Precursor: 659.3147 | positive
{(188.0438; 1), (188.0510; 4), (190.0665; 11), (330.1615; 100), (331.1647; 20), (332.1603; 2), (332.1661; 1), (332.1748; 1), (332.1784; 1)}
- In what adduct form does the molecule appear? [2M+H]+
- Which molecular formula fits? C18H20FN3O2
- Annotation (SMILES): C12CN(C(=O)c3cc4ccc(F)cc4nc3C)CC1OCCN2C
- MS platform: Bruker timsTOF Pro 2
- Which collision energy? stepped 20/40/60 eV
